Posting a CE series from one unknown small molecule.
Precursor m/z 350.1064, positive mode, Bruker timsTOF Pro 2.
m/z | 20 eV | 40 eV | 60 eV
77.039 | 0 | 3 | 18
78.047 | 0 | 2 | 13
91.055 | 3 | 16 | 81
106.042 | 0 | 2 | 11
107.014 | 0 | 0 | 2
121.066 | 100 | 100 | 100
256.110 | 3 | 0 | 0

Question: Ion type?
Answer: [M+H]+
Question: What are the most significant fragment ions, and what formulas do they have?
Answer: 121.066 C8H9O+, 106.042 C7H6O+, 91.055 C7H7+, 78.047 C6H6+, 77.039 C6H5+
Question: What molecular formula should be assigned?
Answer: C17H19NO5S
Question: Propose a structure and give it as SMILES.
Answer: COc1cccc(CN(C)S(=O)(=O)c2ccc3c(c2)OCCO3)c1
